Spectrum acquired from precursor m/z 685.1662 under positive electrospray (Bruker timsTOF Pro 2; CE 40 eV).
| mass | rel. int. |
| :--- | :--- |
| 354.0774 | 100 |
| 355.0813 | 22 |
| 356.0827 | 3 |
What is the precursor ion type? [2M+Na]+. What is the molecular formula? C15H11F2N5O2. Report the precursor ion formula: C30H22F4N10NaO4+.
